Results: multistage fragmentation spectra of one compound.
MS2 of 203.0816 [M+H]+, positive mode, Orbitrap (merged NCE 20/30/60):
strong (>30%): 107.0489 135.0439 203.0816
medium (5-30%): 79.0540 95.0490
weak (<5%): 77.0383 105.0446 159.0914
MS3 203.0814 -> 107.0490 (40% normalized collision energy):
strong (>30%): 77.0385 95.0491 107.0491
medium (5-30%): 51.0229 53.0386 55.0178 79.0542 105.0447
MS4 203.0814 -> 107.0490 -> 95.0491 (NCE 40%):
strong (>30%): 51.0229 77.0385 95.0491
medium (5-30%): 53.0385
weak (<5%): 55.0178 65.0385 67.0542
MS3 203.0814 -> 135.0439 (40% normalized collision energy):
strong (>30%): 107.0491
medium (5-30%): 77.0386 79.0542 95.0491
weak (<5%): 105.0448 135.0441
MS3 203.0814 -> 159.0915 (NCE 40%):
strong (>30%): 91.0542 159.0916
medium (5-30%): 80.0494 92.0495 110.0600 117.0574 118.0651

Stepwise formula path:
C11H11N2O2+ -(C4H4N2O)-> C7H7O+ -(C)-> C6H7O+
C11H11N2O2+ -(C3H4N2)-> C8H7O2+
C11H11N2O2+ -(CO2)-> C10H11N2+
- What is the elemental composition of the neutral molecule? C11H10N2O2
- Structure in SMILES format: O=C(O)c1ccc(Cn2ccnc2)cc1
- Assigned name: 4-(1H-imidazol-1-ylmethyl)benzoic acid
